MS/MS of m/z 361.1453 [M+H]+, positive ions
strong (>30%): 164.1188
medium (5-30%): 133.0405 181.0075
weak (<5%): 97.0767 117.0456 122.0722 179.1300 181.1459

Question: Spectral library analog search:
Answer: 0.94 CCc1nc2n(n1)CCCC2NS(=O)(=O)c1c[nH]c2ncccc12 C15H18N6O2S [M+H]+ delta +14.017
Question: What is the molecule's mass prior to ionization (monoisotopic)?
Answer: 360.1368
Question: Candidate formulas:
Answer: C12H23ClF2N4O4 (+1.2 ppm), C16H20N6O2S (+3.3 ppm), C18H21ClN4O2 (+7.6 ppm), C17H21N4O3P (+8.0 ppm), C18H29ClOS2 (+8.9 ppm); 90 CHNOPSFCl formulas within 10 ppm
Question: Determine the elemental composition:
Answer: C16H20N6O2S
Question: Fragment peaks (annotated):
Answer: 181.0075 C7H5N2O2S+; 164.1188 C9H14N3+; 122.0722 C6H8N3+
Question: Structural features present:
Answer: sulfonamide; pyridine
Question: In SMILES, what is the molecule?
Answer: CC(C)c1nc2n(n1)CCCC2NS(=O)(=O)c1c[nH]c2ncccc12
Question: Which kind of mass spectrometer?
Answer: Bruker timsTOF Pro 2
Question: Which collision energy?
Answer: 40 eV
